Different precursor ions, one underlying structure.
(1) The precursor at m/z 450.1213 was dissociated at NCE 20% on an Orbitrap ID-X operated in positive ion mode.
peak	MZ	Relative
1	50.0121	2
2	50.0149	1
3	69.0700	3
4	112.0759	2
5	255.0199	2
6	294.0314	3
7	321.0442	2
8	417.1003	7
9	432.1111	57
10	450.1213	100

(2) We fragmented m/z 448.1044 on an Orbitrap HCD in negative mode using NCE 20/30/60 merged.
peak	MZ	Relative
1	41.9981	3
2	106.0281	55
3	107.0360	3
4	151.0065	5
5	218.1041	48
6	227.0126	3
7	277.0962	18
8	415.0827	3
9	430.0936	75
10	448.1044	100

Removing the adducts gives 449.1140 from 450.1213 as [M+H]+, 449.1117 from 448.1044 as [M-H]-.
Question: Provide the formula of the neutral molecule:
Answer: C19H21Cl2N7O2
Question: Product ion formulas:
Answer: from the [M+H]+ precursor, 432.1111 C19H20Cl2N7O+, 417.1003 C19H19Cl2N6O+
Question: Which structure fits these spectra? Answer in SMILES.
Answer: O=C(CCCCCn1cc(Nc2ncc(Cl)c(Nc3ccc(Cl)cc3)n2)cn1)NO
Question: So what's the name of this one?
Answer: JAK/HDAC-IN-1
